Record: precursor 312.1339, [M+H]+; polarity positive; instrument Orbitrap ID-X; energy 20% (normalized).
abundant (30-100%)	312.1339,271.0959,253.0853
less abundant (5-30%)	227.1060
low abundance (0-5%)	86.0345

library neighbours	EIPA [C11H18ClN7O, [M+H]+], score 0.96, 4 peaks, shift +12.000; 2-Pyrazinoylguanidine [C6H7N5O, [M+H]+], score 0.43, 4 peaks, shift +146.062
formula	C12H18ClN7O
precursor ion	C12H19ClN7O+
smiles	N1(c2nc(N)c(C(=O)N=C(N)N)nc2Cl)CCCCCC1
name	n,n-hexamethyleneamiloride
